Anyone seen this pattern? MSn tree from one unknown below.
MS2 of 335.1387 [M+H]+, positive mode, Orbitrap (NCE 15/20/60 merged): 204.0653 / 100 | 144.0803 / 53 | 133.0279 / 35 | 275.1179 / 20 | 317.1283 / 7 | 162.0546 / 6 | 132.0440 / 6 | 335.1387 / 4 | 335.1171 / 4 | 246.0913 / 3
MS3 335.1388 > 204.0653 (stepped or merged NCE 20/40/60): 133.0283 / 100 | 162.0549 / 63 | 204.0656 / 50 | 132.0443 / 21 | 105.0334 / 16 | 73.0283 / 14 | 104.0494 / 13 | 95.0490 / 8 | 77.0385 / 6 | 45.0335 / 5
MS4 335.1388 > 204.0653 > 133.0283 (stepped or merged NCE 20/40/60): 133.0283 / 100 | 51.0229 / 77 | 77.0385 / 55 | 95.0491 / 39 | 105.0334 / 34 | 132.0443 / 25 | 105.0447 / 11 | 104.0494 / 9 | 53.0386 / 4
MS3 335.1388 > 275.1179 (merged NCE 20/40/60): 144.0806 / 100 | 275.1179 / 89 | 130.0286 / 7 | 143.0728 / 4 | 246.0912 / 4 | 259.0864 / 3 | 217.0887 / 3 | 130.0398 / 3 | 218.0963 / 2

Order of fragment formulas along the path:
C20H19N2O3+ -(C9H9N)-> C11H10NO3+
C20H19N2O3+ -(C2H4O2)-> C18H15N2O+
1. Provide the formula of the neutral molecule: C20H18N2O3
2. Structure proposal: Cc1[nH]c2ccccc2c1C1c2ccccc2C(=O)N1CCC(=O)O
